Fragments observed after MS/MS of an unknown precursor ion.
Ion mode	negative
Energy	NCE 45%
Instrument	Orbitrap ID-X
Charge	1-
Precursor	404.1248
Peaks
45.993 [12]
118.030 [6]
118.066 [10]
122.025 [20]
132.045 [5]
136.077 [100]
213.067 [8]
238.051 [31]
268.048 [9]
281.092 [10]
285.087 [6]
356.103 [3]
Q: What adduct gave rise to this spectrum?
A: [M-H]-
Q: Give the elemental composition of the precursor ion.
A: C22H18N3O5-
Q: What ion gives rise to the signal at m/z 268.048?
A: C14H8N2O4-
Q: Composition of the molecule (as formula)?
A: C22H19N3O5
Q: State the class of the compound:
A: Benzene and substituted derivatives / Anilides
Q: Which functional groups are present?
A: amide; alcohol; nitro; benzene ring
Q: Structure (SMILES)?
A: O=C(Nc1ccccc1C(=O)Nc1ccc(CCO)cc1)c1ccc([N+](=O)[O-])cc1
